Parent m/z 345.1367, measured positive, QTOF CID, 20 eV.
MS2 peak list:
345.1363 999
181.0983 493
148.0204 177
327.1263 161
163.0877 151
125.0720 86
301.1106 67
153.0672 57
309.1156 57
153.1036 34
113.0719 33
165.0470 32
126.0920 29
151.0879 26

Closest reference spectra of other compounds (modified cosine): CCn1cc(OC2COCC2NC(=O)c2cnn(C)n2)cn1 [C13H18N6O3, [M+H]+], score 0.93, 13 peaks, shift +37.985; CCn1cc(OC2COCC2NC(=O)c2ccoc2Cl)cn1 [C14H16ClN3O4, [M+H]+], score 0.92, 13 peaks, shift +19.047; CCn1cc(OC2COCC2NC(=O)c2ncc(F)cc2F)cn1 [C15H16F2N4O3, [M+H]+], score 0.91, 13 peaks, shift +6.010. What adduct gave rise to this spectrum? [M+H]+. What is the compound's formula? C17H17FN4O3. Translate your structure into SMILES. CCn1cc(OC2COCC2NC(=O)c2ccc(F)c(C#N)c2)cn1.
